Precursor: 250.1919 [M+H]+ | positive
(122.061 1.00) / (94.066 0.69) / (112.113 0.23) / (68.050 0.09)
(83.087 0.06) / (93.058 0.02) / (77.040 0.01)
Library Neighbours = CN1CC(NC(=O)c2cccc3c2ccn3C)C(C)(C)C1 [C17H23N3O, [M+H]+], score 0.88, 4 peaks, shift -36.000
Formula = C14H23N3O
Smiles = CC1CCNCCC1NCc1cnc(C2CC2)o1
Instrument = Bruker timsTOF Pro 2
Collision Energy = 40 eV
Ccs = 162.7
